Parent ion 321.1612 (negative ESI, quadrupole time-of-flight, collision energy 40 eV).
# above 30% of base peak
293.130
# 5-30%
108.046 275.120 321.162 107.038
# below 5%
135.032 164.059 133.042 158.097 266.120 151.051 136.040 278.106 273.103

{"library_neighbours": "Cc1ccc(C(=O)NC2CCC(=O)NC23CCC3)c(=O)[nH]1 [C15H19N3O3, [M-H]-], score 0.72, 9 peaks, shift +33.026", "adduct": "[M-H]-", "neutral_mass": "322.1681", "formula": "C20H22N2O2", "precursor_ion": "C20H21N2O2-", "rdbe": "11", "smiles": "Cc1cncc(C(=O)N2CC(c3ccccc3)C3(CCC3)C2)c1O"}
